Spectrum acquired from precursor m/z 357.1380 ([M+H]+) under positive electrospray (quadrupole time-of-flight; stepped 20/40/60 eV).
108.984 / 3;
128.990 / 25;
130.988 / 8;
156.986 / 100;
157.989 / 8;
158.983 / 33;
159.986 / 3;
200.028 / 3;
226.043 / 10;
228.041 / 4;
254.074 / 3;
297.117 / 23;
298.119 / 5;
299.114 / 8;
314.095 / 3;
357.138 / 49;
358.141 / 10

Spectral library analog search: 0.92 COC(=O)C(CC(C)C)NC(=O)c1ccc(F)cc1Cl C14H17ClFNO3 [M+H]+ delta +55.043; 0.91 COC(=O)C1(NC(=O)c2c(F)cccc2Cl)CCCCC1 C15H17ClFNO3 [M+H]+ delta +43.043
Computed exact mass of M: 356.1303
Predicted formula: C17H22ClFN2O3
Number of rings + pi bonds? 7
Output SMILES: COC(=O)C(C(C)C)N1CCN(C(=O)c2ccc(F)cc2Cl)CC1
So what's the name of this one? methyl 2-[4-(2-chloro-4-fluorobenzoyl)piperazin-1-yl]-3-methylbutanoate
